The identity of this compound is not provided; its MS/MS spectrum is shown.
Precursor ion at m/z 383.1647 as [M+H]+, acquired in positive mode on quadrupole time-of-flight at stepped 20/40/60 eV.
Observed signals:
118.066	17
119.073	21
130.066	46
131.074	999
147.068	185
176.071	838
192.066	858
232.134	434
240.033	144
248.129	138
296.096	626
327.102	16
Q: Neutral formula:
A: C18H26N2O5S
Q: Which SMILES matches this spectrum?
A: CC(C)(C)OC(=O)CN1CCc2cc(S(=O)(=O)N3CCOCC3)ccc21
